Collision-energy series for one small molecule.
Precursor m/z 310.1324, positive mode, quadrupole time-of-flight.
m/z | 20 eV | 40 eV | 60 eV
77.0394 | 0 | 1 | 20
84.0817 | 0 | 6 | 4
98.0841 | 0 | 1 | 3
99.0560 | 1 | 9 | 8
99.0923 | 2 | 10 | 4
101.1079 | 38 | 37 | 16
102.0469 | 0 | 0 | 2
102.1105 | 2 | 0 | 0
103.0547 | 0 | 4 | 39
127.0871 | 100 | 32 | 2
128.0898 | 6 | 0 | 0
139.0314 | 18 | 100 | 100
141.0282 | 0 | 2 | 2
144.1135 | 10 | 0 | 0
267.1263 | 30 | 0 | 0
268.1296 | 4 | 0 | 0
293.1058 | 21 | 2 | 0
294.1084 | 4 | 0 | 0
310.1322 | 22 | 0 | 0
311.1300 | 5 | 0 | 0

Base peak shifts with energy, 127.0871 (C6H11N2O+) first, then 139.0314 (C8H8Cl+) at the top of the ramp.
1. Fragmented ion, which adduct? [M+H]+
2. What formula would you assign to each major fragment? 293.1058 C15H18ClN2O2+, 267.1263 C14H20ClN2O+, 144.1135 C6H14N3O+, 139.0314 C8H8Cl+, 127.0871 C6H11N2O+, 103.0547 C8H7+, 101.1079 C5H13N2+, 99.0923 C5H11N2+
3. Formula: C15H20ClN3O2
4. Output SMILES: Cc1cccc(CC(=O)N2CCCN(C(N)=O)CC2)c1Cl
5. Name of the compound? 4-[2-(2-chloro-3-methylphenyl)acetyl]-1,4-diazepane-1-carboxamide
